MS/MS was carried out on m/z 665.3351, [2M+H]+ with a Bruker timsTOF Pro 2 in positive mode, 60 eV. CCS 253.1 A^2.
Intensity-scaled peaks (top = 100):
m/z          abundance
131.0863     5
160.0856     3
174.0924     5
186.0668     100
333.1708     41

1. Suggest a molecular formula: C20H20N4O
2. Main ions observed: 333.1708 C20H21N4O+, 186.0668 C10H8N3O+, 174.0924 C11H12NO+, 131.0863 C10H11+
3. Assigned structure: Cc1c(C(=O)N2CCc3ccccc3C2C)cnn1-c1ccccn1
